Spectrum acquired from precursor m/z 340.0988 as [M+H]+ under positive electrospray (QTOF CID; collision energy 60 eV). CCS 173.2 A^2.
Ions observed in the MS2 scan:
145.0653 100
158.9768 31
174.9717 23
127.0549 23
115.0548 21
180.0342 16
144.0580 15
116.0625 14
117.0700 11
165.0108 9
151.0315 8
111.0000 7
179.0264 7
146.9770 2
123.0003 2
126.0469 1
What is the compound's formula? C16H19Cl2N3O
Annotated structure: CC(Cn1cccn1)NC1CCCOc2c1ccc(Cl)c2Cl
